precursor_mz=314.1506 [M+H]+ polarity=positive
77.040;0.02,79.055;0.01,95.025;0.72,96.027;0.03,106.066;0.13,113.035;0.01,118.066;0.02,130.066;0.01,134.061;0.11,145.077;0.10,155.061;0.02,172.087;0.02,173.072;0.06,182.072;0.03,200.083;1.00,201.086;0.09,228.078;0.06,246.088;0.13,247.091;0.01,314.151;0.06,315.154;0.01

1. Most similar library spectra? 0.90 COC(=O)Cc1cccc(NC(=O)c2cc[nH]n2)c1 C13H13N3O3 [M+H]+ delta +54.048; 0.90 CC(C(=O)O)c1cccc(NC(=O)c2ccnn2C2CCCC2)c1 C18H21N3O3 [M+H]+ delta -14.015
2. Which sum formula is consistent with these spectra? C17H19N3O3
3. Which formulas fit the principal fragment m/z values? 246.088 C12H12N3O3+; 228.078 C12H10N3O2+; 200.083 C11H10N3O+; 182.072 C11H8N3+; 145.077 C9H9N2+; 134.061 C8H8NO+; 106.066 C7H8N+; 95.025 C4H3N2O+
4. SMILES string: O=C(O)Cc1cccc(NC(=O)c2ccnn2CC2CCC2)c1
5. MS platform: Bruker timsTOF Pro 2
6. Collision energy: 20/40/60 eV combined
7. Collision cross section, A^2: 170.5
